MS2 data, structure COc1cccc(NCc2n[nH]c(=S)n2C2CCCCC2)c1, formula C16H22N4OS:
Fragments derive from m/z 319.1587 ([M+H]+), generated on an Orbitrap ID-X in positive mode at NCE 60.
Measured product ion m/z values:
S over 30%: 136.0752 [C8H10NO+]	102.0116 [C2H4N3S+]
M 5 to 30%: 55.0539 [C4H7+]	124.0753 [C7H10NO+]	116.0272 [C3H6N3S+]	123.0674	81.0694 [C6H9+]	83.0851 [C6H11+]	108.0565	114.0116 [C3H4N3S+]	79.0538 [C6H7+]
W up to 5%: 106.0647 [C7H8N+]	121.0518	94.0647 [C6H8N+]	93.0569 [C6H7N+]	132.0222	92.0490 [C6H6N+]	109.0643 [C7H9O+]
